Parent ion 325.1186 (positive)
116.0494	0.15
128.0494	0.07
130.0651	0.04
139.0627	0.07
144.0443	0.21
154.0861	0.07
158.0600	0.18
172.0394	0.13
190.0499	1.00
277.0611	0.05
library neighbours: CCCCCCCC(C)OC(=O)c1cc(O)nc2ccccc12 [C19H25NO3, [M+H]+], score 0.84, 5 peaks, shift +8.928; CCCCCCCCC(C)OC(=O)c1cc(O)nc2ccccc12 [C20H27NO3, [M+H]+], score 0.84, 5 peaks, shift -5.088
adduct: [M+H]+
neutral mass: 324.1110
candidate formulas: C18H16N2O4 (+1.0 ppm), C12H17N6O3P (+4.2 ppm), C17H21ClO4 (-4.7 ppm); 28 CHNOPSFCl formulas within 5 ppm
formula: C18H16N2O4
fragments: 277.0611 C16H9N2O3+, 172.0394 C10H6NO2+, 154.0861 C8H12NO2+, 144.0443 C9H6NO+, 139.0627 C7H9NO2+, 130.0651 C9H8N+, 128.0494 C9H6N+, 116.0494 C8H6N+
groups: amide, methoxy, benzene ring, pyridine
smiles: c1(NC(=O)c2c[nH]c3ccccc3c2=O)ccc(OC)cc1OC
instrument: Orbitrap ID-X
collision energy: NCE 60
